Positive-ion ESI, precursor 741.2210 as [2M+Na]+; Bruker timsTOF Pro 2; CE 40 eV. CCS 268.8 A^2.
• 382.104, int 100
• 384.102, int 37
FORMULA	C17H18ClN5O2
FRAGMENTS	382.104 C17H18ClN5NaO2+
